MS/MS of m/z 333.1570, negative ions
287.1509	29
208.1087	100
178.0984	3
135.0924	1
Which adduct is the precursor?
[M+HCOO]-
What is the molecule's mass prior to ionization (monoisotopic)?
288.1586
Which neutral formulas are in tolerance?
C15H20N4O2 (+0.6 ppm), C10H21ClN8 (+3.6 ppm), C13H25N2O3P (-5.1 ppm), C8H17FN10O (+5.9 ppm), C11H16N10 (+9.9 ppm); 17 CHNOPSFCl formulas within 10 ppm
Determine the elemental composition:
C15H20N4O2
rdbe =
8
List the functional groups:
amide; pyrazole
Propose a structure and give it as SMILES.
Cc1c(C2OCCC2C(=O)NCc2ccc[nH]2)cnn1C
Instrument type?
Bruker timsTOF Pro 2
Energy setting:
20 eV
CCS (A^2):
174.7
